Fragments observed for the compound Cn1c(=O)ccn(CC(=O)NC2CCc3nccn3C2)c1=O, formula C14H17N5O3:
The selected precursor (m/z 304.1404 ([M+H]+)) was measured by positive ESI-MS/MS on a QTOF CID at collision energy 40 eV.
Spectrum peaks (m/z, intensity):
164.083 (100)(C8H10N3O+) 121.076 (47)(C7H9N2+) 82.029 (29)(C4H4NO+) 139.051 (26)(C6H7N2O2+) 304.140 (22)(C14H18N5O3+) 138.103 (18)(C7H12N3+) 247.120 (12) 119.061 (8)(C7H7N2+) 95.061 (8)(C5H7N2+) 148.087 (8)(C8H10N3+) 82.053 (4)(C4H6N2+) 139.087 (4) 106.053 (4)(C6H6N2+) 81.045 (4)(C4H5N2+) 167.045 (3)(C7H7N2O3+) 150.103 (2)(C8H12N3+)
